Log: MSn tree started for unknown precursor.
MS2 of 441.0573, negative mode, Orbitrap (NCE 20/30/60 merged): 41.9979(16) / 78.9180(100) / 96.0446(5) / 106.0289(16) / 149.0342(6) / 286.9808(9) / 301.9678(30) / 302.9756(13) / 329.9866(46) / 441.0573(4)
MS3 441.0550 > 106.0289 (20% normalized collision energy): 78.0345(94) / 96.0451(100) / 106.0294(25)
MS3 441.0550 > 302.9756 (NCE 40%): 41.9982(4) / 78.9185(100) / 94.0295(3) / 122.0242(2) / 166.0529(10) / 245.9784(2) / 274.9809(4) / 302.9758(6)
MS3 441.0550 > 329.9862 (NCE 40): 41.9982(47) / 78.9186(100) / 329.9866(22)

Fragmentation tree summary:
C20H18BrN4O3- -(C14H14BrN3O2)-> C6H4NO-
C20H18BrN4O3- -(C6H9NO)-> C14H9BrN3O2-
Ionized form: [M-H]-. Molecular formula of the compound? C20H19BrN4O3. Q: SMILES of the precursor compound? O=C(Cn1cc(-c2nc(-c3cccc(Br)c3)no2)ccc1=O)NC1CCCC1.
